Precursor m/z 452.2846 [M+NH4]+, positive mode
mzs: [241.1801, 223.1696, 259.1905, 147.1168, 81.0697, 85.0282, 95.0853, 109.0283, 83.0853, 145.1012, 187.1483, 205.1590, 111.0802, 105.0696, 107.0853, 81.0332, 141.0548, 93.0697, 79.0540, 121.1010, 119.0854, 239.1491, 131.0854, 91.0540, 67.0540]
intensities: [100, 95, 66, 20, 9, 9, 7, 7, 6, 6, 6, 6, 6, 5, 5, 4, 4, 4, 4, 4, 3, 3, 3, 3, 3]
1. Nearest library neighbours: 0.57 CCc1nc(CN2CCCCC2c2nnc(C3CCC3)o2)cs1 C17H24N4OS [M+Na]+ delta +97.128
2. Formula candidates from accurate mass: C20H33F3N4O3 (+0.7 ppm), C16H32F2N10S (+1.7 ppm), C21H38O9 (-1.9 ppm), C16H35N8O4P (-2.6 ppm), C23H40F2OS2 (+4.4 ppm); 42 CHNOPSFCl formulas within 5 ppm
3. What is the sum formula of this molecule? C21H38O9
4. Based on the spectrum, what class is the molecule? Fatty acyl glycosides
5. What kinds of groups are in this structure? carboxylic acid, ketone, alcohol, methoxy, glycoside
6. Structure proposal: COCC1OC(OC(CCCCCC(C)=O)CCCCCC(=O)O)C(O)C(O)C1O
7. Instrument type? Orbitrap ID-X
8. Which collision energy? NCE 15/20/60 merged
